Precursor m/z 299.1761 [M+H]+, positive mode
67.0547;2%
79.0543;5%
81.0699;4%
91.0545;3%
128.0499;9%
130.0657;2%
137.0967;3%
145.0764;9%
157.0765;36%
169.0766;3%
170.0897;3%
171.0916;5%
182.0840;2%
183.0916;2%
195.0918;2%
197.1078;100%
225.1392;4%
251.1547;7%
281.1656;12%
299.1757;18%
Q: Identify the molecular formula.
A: C18H22N2O2
Q: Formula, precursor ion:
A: C18H23N2O2+
Q: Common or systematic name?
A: 3-[1-(quinolin-2-yl)pyrrolidin-2-yl]oxan-4-ol
Q: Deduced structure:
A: OC1CCOCC1C1CCCN1c1ccc2ccccc2n1
Q: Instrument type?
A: Bruker timsTOF Pro 2
Q: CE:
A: 40 eV
Q: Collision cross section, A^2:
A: 166.8
